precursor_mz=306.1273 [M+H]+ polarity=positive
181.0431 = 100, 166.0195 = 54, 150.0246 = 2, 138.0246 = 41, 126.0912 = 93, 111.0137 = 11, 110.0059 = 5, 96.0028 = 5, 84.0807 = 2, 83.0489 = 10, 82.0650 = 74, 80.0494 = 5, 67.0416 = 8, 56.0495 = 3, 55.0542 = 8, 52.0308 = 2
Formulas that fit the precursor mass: C15H19N3O2S (+0.7 ppm), C10H14F3N7O (-3.8 ppm), C12H17F6NO (-4.6 ppm), C13H24NO3PS (-4.7 ppm); 20 CHNOPSFCl formulas within 5 ppm. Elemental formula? C15H19N3O2S. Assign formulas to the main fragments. 181.0431 C8H9N2OS+, 166.0195 C7H6N2OS+, 138.0246 C6H6N2S+, 126.0912 C7H12NO+, 83.0489 C5H7O+, 82.0650 C5H8N+, 67.0416 C4H5N+, 55.0542 C4H7+. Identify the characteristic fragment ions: 84.0807 = tetrahydropyridinium (piperidine type). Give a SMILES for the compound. COc1ccc2nc(NC(=O)CC3CCNCC3)sc2c1. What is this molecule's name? N-(6-methoxy-1,3-benzothiazol-2-yl)-2-(piperidin-4-yl)acetamide. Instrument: Orbitrap ID-X, MSn scans merged into one pseudo-MS2. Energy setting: NCE 15/20/40/60 merged.
